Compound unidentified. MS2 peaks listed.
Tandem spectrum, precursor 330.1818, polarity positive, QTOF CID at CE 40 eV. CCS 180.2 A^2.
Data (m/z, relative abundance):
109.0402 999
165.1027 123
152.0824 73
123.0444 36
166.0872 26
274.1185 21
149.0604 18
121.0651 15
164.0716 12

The [M+H]+ assignment implies a neutral mass of 330.1818 - 1.0073 = 329.1745 Da.
Of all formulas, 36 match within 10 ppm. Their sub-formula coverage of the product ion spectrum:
C18H23N3O3 +1.8 ppm, 100%
C13H24ClN7O +4.4 ppm, 100%
C12H24N7O2P +4.9 ppm, 100%
Rather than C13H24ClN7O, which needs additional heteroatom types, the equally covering C18H23N3O3 is selected (+1.8 ppm, RDBE 9).
Major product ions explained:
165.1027 C9H13N2O+, loss of C9H11NO2
152.0824 C7H10N3O+, loss of C11H14O2
123.0444 C7H7O2+, loss of C11H17N3O
109.0402 C5H5N2O+, loss of C13H19NO2
Which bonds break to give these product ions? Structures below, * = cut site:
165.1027 *C(=O)c1cnn(C(C)CC)c1C
109.0402 *C(=O)c1cnn(*)c1C
ID: CCC(C)n1ncc(C(=O)N2CCOc3cc(O)ccc3C2)c1C  FORMULA: C18H23N3O3
